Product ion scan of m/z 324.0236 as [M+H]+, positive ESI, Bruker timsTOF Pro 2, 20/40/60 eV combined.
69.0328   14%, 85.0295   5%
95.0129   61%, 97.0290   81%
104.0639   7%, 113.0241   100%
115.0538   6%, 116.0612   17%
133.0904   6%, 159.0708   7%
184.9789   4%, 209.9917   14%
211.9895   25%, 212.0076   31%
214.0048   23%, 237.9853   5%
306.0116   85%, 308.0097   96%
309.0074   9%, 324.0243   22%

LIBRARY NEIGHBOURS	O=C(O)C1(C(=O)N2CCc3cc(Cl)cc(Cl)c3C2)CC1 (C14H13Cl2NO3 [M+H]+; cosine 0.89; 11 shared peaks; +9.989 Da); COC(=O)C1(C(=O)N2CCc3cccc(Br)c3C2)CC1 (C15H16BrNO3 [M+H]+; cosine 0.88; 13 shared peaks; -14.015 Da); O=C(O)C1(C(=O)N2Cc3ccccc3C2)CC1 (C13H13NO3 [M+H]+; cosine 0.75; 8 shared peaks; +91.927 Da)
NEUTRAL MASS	323.0157
FORMULA	C14H14BrNO3
PRECURSOR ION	C14H15BrNO3+
FRAGMENTS	306.0116 C14H13BrNO2+, 212.0076 C9H11BrN+, 209.9917 C9H9BrN+, 116.0612 C9H8+, 113.0241 C5H5O3+, 97.0290 C5H5O2+, 95.0129 C5H3O2+, 69.0328 C4H5O+
RDBE	8
SMILES	O=C(O)C1(C(=O)N2CCc3c(Br)cccc3C2)CC1
